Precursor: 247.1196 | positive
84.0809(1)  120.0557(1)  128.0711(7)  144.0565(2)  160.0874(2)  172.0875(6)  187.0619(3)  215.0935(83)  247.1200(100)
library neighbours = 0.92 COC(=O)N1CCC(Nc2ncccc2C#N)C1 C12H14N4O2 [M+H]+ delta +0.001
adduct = [M+H]+
neutral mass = 246.1117
candidate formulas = C7H17F3N4S (-1.1 ppm), C12H14N4O2 (+2.6 ppm), C11H18O6 (+8.1 ppm); 11 CHNOPSFCl formulas within 10 ppm
formula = C12H14N4O2
fragments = 215.0935 C11H11N4O+, 172.0875 C10H10N3+, 128.0711 C6H10NO2+
smiles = COC(=O)N1CCC(Nc2ccc(C#N)cn2)C1
instrument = Bruker timsTOF Pro 2
collision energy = 20 eV
